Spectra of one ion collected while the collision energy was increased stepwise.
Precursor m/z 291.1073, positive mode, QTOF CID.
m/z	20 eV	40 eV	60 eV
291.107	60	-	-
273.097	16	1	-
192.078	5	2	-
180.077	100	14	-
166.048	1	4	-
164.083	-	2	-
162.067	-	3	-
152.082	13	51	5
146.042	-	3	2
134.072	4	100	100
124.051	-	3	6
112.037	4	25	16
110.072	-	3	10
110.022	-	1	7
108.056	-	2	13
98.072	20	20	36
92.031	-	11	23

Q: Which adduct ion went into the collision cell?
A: [M+H]+
Q: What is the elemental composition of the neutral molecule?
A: C11H13F3N4O2
Q: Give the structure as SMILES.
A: Cc1cc(NC(=O)C2CC(=O)N(CC(F)(F)F)C2)[nH]n1
